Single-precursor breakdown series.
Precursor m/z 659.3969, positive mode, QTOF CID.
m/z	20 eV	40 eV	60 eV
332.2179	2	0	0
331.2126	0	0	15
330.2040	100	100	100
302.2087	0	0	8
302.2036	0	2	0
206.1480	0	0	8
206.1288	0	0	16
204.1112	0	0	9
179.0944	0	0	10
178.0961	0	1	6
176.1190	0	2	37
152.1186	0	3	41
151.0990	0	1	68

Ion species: [2M+H]+. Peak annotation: 330.2040 C16H24N7O+; 206.1288 C11H16N3O+; 179.0944 C8H11N4O+; 176.1190 C10H14N3+; 152.1186 C8H14N3+; 151.0990 C7H11N4+. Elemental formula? C16H23N7O. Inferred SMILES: CCn1nc(NC(=O)C2Cn3c(C)nnc3CN2C)cc1C1CC1.
